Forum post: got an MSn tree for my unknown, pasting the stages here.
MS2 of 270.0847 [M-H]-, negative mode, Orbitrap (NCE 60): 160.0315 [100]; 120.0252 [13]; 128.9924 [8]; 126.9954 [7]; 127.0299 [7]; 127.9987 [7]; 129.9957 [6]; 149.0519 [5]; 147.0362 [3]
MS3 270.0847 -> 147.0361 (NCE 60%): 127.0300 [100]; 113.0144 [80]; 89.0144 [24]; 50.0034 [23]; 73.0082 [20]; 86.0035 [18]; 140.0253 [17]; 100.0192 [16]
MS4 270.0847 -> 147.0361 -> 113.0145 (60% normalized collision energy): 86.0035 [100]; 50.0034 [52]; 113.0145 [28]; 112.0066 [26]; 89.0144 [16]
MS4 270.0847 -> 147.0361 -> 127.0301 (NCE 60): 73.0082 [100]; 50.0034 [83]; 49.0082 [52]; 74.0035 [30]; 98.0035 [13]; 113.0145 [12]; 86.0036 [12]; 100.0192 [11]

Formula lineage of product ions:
C15H10F2N3- -(C7H6FN)-> C8H4FN2- -(CH3F)-> C7HN2-
C15H10F2N3- -(C7H6FN)-> C8H4FN2- -(FH)-> C8H3N2-
1. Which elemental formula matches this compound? C15H11F2N3
2. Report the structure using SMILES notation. Fc1ccc(CNc2ncnc3ccc(F)cc23)cc1
3. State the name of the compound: Spautin-1
